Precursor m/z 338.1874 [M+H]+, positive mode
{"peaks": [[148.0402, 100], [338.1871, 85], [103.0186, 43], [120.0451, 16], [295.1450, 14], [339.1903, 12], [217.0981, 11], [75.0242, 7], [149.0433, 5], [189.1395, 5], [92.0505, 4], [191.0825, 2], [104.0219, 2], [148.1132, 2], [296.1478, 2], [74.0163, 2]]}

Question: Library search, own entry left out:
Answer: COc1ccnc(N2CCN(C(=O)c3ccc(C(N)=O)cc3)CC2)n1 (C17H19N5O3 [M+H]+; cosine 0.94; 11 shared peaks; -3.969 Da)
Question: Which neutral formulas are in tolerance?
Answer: C10H24FN9OS (-2.2 ppm), C20H23N3O2 (+3.3 ppm), C15H24ClN7 (+5.8 ppm), C15H23F4N3O (+7.1 ppm); 28 CHNOPSFCl formulas within 10 ppm
Question: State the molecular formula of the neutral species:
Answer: C20H23N3O2
Question: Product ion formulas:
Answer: 148.0402 C8H6NO2+, 120.0451 C7H6NO+, 103.0186 C7H3O+
Question: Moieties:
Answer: amide; aniline nitrogen; benzene ring; piperazine
Question: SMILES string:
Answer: Cc1cccc(N2CCN(C(=O)c3ccc(C(N)=O)cc3)CC2)c1C
Question: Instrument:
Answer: Bruker timsTOF Pro 2
Question: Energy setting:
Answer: stepped 20/40/60 eV
Question: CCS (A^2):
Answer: 191.6
